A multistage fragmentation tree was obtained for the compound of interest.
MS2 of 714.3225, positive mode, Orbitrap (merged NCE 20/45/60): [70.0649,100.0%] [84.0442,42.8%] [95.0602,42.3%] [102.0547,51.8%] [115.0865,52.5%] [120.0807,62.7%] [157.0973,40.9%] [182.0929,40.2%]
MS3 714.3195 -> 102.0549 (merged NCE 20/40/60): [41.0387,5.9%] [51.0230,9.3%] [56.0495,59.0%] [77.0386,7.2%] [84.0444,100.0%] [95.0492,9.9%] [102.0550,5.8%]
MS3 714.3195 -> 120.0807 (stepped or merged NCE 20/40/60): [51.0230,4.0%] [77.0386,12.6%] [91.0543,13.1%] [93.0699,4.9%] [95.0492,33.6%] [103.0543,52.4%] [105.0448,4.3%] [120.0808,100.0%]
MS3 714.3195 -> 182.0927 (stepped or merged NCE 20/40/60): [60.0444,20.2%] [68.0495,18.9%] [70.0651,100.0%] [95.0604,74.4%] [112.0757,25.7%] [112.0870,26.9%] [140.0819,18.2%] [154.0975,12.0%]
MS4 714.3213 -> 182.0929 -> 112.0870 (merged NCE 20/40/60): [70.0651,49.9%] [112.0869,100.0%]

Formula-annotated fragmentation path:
C32H44N9O10+ -(C28H36N8O8)-> C4H8NO2+
C32H44N9O10+ -(C24H34N8O10)-> C8H10N+
C32H44N9O10+ -(C24H32N6O8)-> C8H12N3O2+ -(C3H2O2)-> C5H10N3+
adduct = [M+H]+
formula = C32H43N9O10
name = RETF
smiles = CC(=O)NC(CCCN=C(N)N)C(=O)NC(CCC(=O)O)C(=O)NC(C(=O)NC(Cc1ccccc1)C(=O)Nc1ccc([N+](=O)[O-])cc1)C(C)O
